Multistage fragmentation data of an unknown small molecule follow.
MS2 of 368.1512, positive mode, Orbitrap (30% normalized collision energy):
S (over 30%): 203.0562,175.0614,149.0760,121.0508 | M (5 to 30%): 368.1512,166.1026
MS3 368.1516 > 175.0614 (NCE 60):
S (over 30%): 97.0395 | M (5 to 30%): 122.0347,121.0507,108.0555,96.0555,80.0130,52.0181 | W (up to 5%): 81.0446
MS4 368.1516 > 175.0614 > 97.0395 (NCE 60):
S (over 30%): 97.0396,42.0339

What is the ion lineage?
C19H19FN5O2+ -(C11H12FNO)-> C8H7N4O+ -(C4H2N2)-> C4H5N2O+
{"adduct": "[M+H]+", "formula": "C19H18FN5O2", "smiles": "O=C(CCc1nc(-c2ncccn2)no1)N1CCCC1c1cccc(F)c1"}
